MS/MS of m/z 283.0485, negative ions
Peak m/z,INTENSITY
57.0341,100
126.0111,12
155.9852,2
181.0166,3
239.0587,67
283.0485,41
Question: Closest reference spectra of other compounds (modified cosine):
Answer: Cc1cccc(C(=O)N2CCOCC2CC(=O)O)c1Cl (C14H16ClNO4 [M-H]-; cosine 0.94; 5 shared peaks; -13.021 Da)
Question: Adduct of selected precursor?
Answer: [M-H]-
Question: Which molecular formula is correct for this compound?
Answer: C12H13ClN2O4
Question: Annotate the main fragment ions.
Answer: 239.0587 C11H12ClN2O2-, 181.0166 C8H6ClN2O-, 57.0341 C3H5O-
Question: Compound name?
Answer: 2-[4-(5-chloropyridine-2-carbonyl)morpholin-3-yl]acetic acid
Question: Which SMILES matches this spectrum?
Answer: c1(Cl)ccc(C(=O)N2CCOCC2CC(=O)O)nc1
Question: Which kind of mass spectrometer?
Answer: Orbitrap ID-X
Question: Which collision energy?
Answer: 20% (normalized)
